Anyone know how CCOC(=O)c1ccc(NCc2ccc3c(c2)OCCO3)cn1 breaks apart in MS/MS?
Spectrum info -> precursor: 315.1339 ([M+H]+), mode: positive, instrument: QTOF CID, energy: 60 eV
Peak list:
149.060	100 "C9H9O2+"
131.050	7 "C9H7O+"
123.045	43 "C7H7O2+"
121.066	17 "C8H9O+"
105.034	15 "C7H5O+"
103.055	6 "C8H7+"
93.071	6 "C7H9+"
91.055	8 "C7H7+"
77.040	20 "C6H5+"
